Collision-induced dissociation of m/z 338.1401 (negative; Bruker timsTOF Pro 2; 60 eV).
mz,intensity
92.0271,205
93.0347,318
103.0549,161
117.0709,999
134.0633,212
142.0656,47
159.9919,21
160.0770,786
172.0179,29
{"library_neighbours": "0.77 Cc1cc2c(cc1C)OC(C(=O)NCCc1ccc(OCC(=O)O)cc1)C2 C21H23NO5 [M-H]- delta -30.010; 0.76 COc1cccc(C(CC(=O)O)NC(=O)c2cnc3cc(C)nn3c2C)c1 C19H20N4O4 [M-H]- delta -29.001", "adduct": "[M-H]-", "candidate_formulas": "C20H21NO4 (+0.9 ppm), C13H27ClN3O3P (-1.4 ppm), C21H22FNS (+4.9 ppm), C10H19F6N5O (-5.9 ppm), C10H23Cl2N9 (+6.0 ppm); 47 CHNOPSFCl formulas within 10 ppm", "formula": "C20H21NO4", "fragments": "160.0770 C10H10NO-, 117.0709 C9H9-, 103.0549 C8H7-, 93.0347 C6H5O-, 92.0271 C6H4O-", "smiles": "COc1cccc(C(CC(=O)O)NC(=O)c2cccc3c2CCC3)c1"}
